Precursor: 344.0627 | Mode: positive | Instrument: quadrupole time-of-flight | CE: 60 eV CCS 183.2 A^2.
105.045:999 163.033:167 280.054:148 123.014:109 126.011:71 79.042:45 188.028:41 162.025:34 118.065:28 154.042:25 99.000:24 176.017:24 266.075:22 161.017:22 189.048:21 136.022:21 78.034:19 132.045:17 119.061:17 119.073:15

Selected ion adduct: [M+H]+
MolecularFormula: C17H14ClN3OS
Annotate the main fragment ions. 280.054 C15H10N3OS+; 188.028 C9H6N3S+; 163.033 C8H7N2S+; 126.011 C6H5ClN+; 79.042 C5H5N+
Groups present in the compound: amide, benzene ring, pyridine, thiazole, aryl chloride
What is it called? N-(2-chlorophenyl)-N-ethyl-2-(pyridin-4-yl)-1,3-thiazole-5-carboxamide
What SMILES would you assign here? CCN(C(=O)c1cnc(-c2ccncc2)s1)c1ccccc1Cl
